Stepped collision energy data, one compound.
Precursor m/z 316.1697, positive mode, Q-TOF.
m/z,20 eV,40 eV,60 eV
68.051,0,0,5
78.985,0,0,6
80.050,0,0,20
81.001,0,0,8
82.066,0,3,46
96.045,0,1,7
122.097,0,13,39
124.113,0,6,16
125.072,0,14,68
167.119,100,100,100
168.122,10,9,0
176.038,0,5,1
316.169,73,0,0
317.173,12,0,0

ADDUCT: [M+H]+
FRAGMENTS: 167.119 C9H15N2O+, 125.072 C6H9N2O+, 124.113 C8H14N+, 122.097 C8H12N+, 82.066 C5H8N+, 80.050 C5H6N+
FORMULA: C14H25N3O3S
NAME: N-[(1-cyclopropylpyrrolidin-3-yl)methyl]-3-methanesulfonylpyrrolidine-1-carboxamide
SMILES: CS(=O)(=O)C1CCN(C(=O)NCC2CCN(C3CC3)C2)C1
